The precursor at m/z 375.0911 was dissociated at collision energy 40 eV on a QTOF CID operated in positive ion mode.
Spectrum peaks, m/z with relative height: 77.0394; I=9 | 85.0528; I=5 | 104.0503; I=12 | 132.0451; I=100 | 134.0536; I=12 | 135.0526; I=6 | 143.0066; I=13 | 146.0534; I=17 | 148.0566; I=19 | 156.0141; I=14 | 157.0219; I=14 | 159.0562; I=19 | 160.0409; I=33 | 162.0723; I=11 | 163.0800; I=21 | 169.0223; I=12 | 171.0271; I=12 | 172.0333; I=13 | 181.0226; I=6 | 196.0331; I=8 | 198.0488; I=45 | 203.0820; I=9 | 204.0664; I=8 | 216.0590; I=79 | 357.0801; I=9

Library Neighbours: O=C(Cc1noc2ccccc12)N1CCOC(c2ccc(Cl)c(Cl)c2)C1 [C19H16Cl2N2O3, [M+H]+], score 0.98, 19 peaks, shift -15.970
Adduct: [M+H]+
Formula: C19H16ClFN2O3
Fragments: 216.0590 C10H12ClFNO+; 198.0488 C10H10ClFN+; 172.0333 C8H8ClFN+; 163.0800 C10H10FN+; 157.0219 C8H7ClF+; 156.0141 C8H6ClF+; 148.0566 C9H7FN+; 146.0534 C10H7F+
Smiles: O=C(Cc1noc2ccccc12)N1CCOC(c2ccc(F)c(Cl)c2)C1
